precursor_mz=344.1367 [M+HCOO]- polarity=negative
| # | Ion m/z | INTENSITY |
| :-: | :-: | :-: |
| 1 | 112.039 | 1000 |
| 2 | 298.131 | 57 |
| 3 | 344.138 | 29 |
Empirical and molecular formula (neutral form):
C15H17N5O2
Best-matching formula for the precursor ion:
C16H18N5O4-
Fragment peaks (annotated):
298.131 C15H16N5O2-; 112.039 C5H6NO2-
RDBE:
10
Can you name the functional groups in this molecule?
amide; lactam; nitrile; pyridine
Chemical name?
1-[1-(3-cyanopyridin-4-yl)azetidin-3-yl]-N-methyl-5-oxopyrrolidine-3-carboxamide
Predicted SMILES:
CNC(=O)C1CC(=O)N(C2CN(c3ccncc3C#N)C2)C1
MS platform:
Bruker timsTOF Pro 2
Which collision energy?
20 eV
CCS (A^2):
180.5
